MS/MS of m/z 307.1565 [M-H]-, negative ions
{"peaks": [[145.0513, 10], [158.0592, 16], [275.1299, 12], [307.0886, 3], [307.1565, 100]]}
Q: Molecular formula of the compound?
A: C18H20N4O
Q: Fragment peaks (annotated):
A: 275.1299 C17H15N4-; 158.0592 C8H6N4-; 145.0513 C7H5N4-
Q: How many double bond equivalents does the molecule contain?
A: 11
Q: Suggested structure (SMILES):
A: CCC(CNc1ncnc2cnccc12)(OC)c1ccccc1
Q: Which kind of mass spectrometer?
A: Orbitrap ID-X
Q: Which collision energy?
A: merged NCE 20/45/60
